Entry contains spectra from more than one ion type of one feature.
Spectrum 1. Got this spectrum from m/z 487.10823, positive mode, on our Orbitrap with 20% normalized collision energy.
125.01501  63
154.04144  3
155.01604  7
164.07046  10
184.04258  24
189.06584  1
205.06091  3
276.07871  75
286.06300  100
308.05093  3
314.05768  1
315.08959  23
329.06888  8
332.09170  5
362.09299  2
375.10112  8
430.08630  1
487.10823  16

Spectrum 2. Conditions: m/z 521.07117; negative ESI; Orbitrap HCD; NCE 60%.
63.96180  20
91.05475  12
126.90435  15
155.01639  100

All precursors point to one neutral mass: 486.1010 from 487.10823 as [M+H]+, 486.1018 from 521.07117 as [M+Cl]-.
Q: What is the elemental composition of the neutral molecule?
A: C24H23ClN2O5S
Q: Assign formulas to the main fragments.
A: from the [M+Cl]- precursor, 91.05475 C7H7-; 63.96180 O2S-
Q: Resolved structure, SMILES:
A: Cc1ccc(S(=O)(=O)N(CC(=O)Nc2ccc3c(c2)OCCO3)Cc2ccc(Cl)cc2)cc1
